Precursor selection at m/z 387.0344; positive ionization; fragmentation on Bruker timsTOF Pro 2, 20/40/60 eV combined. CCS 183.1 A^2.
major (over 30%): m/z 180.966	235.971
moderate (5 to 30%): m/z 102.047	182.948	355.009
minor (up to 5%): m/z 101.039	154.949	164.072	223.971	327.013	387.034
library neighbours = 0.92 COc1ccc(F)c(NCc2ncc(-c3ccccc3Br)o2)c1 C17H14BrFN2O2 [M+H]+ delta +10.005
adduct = [M+H]+
formula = C18H15BrN2O3
fragments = 355.009 C17H12BrN2O2+; 235.971 C10H7BrNO+; 154.949 C6H4Br+
neutral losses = CH4O (methanol) to 355.009
rdbe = 12
smiles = COC(=O)c1cccc(NCc2ncc(-c3ccccc3Br)o2)c1
name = methyl 3-({[5-(2-bromophenyl)-1,3-oxazol-2-yl]methyl}amino)benzoate
